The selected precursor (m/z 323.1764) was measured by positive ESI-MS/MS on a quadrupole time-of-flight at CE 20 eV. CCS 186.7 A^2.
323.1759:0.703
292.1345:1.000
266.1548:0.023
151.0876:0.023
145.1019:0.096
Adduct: [M+H]+
Candidate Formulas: C20H22N2O2 (+3.1 ppm), C12H27ClN6S (-4.7 ppm), C15H28FO4P (-5.6 ppm); 28 CHNOPSFCl formulas within 10 ppm
Formula: C20H22N2O2
Fragments: 292.1345 C19H18NO2+, 145.1019 C11H13+
Neutral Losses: CH5N (methylamine) to 292.1345
Smiles: CNC(=O)c1cccc(NC(=O)C2(C)CCCc3ccccc32)c1
